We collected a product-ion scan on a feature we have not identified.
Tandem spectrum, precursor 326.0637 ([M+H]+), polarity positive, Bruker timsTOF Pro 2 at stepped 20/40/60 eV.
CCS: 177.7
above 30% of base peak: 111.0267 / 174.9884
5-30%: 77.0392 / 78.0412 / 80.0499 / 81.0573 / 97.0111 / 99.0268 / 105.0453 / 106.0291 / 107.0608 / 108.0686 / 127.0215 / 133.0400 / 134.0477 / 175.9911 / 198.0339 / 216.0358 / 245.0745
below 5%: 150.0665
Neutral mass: 325.0555
m/z 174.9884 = C6H7O2S2+
Is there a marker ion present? 77.0392 = phenyl
Based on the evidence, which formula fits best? C13H15N3O3S2
Determine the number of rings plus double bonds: 8
Translate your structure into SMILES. CCc1ccc(S(=O)(=O)Nc2cccc(NC(N)=O)c2)s1
